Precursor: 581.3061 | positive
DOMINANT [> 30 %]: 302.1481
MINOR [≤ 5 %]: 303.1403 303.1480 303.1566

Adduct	[2M+Na]+
Neutral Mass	279.1583
Formula	C14H21N3O3
Precursor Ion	C28H42N6NaO6+
Fragments	302.1481 C14H21N3NaO3+
Instrument	Bruker timsTOF Pro 2
Collision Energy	20 eV
Ccs	243.8
